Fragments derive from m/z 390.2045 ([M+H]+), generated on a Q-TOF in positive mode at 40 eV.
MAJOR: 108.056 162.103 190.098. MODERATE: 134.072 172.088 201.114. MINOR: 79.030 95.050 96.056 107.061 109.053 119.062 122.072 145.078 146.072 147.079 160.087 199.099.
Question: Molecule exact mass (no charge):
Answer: 389.1964
Question: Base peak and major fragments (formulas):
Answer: 190.098 C10H12N3O+; 162.103 C9H12N3+; 108.056 C5H6N3+
Question: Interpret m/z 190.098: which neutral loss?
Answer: C11H12N4
Question: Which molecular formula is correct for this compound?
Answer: C21H23N7O
Question: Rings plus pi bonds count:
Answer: 14
Question: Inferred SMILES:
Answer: O=C(Nc1ccc(-c2nc(C3CC3)n[nH]2)cc1)C1CCN(c2cnccn2)CC1
